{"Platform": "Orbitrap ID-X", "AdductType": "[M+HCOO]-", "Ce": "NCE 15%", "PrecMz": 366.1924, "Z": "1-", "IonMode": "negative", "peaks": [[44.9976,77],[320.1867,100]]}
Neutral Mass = 321.1940
Precursor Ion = C19H28NO6-
Neutral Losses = CH2O2 (formic acid from the adduct) to 320.1867
Formula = C18H27NO4
Smiles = COCCC(C)(O)CNC(=O)C1(c2ccccc2)CCOCC1
